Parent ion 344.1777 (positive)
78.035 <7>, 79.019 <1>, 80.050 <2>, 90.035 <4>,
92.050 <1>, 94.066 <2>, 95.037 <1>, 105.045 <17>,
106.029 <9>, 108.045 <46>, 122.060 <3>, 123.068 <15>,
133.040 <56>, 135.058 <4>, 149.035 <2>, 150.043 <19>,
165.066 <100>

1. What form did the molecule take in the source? [M+H]+
2. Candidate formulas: C19H22FN3O2 (+2.4 ppm), C12H30N3O4PS (+2.8 ppm), C22H21N3O (+5.7 ppm), C14H20F3N7 (-8.2 ppm); 44 CHNOPSFCl formulas within 10 ppm
3. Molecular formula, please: C19H22FN3O2
4. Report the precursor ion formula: C19H23FN3O2+
5. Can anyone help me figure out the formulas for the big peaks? 165.066 C8H9N2O2+; 150.043 C7H6N2O2+; 123.068 C7H9NO+; 122.060 C7H8NO+; 106.029 C6H4NO+
6. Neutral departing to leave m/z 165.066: C11H14FN
7. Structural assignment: COc1ccc(CNC(=O)N2CCCC2Cc2ccc(F)cc2)cn1
8. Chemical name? 2-[(4-fluorophenyl)methyl]-N-[(6-methoxypyridin-3-yl)methyl]pyrrolidine-1-carboxamide
9. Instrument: Bruker timsTOF Pro 2
10. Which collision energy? 60 eV
11. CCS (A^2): 172.9
